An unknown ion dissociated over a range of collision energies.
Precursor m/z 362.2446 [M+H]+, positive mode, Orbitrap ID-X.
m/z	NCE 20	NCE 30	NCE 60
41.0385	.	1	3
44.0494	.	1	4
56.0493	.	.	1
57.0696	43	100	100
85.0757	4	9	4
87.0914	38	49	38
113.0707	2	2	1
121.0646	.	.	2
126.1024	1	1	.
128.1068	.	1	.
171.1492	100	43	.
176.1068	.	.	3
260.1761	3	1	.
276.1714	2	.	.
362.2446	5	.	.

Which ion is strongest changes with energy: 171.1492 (C9H19N2O+) at the low end, 57.0696 (C4H9+) at the high end.
Formula: C20H31N3O3
Smiles: COc1cccc(CCCNC(=O)N2CCN(C(=O)C(C)(C)C)CC2)c1
